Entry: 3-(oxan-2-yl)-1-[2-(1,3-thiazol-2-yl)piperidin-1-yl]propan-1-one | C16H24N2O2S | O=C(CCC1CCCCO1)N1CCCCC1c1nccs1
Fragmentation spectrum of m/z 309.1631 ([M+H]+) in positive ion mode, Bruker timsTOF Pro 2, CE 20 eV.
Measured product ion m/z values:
**INTENSE [30-100%]** 141.0918,309.1639,169.0802
**MODERATE [5-30%]** 123.0810,84.0809,95.0858
**FAINT [0-5%]** 81.0700,97.0651
Ion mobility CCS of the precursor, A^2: 172.0
